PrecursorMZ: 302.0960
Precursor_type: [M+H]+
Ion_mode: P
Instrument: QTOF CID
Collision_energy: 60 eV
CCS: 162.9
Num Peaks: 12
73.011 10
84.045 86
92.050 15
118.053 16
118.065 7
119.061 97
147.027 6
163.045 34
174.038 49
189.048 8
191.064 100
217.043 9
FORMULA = C15H15N3O2S
SMILES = Cc1csc(-c2cccc(NC(=O)C3CCC(=O)N3)c2)n1
